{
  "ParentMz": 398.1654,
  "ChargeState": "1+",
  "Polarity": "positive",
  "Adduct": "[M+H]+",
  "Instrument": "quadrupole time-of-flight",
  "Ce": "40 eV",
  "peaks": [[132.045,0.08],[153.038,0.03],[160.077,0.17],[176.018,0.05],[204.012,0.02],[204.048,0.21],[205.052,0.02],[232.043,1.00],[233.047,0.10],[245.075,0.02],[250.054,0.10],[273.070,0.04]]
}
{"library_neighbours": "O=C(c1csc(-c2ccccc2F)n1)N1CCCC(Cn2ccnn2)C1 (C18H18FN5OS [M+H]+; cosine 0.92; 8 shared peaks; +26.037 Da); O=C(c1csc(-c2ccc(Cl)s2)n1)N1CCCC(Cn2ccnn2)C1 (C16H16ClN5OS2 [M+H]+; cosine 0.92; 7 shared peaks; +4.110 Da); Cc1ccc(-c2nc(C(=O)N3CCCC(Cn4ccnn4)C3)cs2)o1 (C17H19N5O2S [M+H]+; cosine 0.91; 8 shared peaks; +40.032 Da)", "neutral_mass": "397.1572", "formula": "C20H23N5O2S", "smiles": "CCOc1ccc(-c2nc(C(=O)N3CCCC(Cn4ccnn4)C3)cs2)cc1", "name": "1-[2-(4-ethoxyphenyl)-1,3-thiazole-4-carbonyl]-3-[(1H-1,2,3-triazol-1-yl)methyl]piperidine"}
